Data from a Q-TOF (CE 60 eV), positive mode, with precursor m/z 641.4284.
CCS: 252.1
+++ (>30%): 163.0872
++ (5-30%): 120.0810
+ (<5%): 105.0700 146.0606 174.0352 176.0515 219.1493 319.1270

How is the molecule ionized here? [2M+H]+
Formula: C18H28N2O3
Product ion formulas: 219.1493 C13H19N2O+; 163.0872 C9H11N2O+; 120.0810 C8H10N+; 105.0700 C8H9+
Structure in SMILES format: CC(C)(C)NC(=O)NCc1cccc(COC2CCOCC2)c1
